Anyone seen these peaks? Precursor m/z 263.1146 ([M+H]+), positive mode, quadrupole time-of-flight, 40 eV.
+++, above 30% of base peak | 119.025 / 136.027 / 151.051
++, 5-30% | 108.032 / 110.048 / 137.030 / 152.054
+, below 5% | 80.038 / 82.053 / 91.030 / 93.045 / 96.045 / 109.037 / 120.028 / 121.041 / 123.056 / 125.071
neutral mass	262.1066
formula	C12H14N4O3
fragments	151.051 C7H7N2O2+; 136.027 C6H4N2O2+; 119.025 C6H3N2O+
smiles	COc1ccc(NC(=O)NCc2cc(C)no2)cn1
